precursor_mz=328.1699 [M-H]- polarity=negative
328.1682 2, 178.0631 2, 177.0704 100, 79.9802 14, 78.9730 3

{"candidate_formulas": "C15H27N3O3S (-0.4 ppm), C13H21F2N7O (-1.2 ppm), C12H28FN3O4S (-3.9 ppm), C17H28ClNO3 (+4.3 ppm); 34 CHNOPSFCl formulas within 10 ppm", "formula": "C15H27N3O3S", "smiles": "NS(=O)(=O)CC1CCN(C(=O)NCC2(C3CC3)CCC2)CC1", "name": "N-[(1-cyclopropylcyclobutyl)methyl]-4-(sulfamoylmethyl)piperidine-1-carboxamide", "instrument": "Bruker timsTOF Pro 2", "collision_energy": "20/40/60 eV combined", "ccs": "188.5"}
